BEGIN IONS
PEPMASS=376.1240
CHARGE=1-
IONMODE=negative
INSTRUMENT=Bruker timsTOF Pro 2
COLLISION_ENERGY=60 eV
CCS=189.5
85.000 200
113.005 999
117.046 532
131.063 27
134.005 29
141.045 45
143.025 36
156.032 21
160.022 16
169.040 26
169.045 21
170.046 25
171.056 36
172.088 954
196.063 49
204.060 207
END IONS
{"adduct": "[M-H]-", "neutral_mass": "377.1310", "fragments": "204.060 C10H10N3S-; 172.088 C10H10N3-; 117.046 C7H5N2-", "formula": "C20H19N5OS", "smiles": "c1ccccc1Cn1c(C)nnc1SC(C)C(=O)Nc1cccc(C#N)c1", "name": "2-[(4-benzyl-5-methyl-4H-1,2,4-triazol-3-yl)sulfanyl]-N-(3-cyanophenyl)propanamide"}
